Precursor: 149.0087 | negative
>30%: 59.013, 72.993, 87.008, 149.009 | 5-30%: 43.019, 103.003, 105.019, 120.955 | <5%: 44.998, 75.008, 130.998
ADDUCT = [M-H]-
NEUTRAL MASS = 150.0164
FORMULA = C4H6O6
FRAGMENTS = 87.008 C3H3O3-; 72.993 C2HO3-; 59.013 C2H3O2-
SMILES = O=C(O)C(O)C(O)C(=O)O
NAME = Tartaric acid
REPORTED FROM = Punica granatum, Vitis vinifera and 4 more
INSTRUMENT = Orbitrap ID-X
COLLISION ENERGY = NCE 20
